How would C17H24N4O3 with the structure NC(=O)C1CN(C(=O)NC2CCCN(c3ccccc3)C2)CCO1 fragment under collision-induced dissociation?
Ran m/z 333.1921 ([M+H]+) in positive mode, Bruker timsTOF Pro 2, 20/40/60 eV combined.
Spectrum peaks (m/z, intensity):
strong (>30%): 160.1127 [C11H14N+] 203.1193 [C12H15N2O+]
medium (5-30%): 86.0608 [C4H8NO+] 104.0499 [C7H6N+] 131.0809 [C5H11N2O2+] 132.0813 [C9H10N+] 158.0970 [C11H12N+] 333.1928 [C17H25N4O3+]
weak (<5%): 77.0394 [C6H5+] 106.0656 [C7H8N+] 118.0656 [C8H8N+] 130.0658 [C9H8N+]
CCS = 182.0
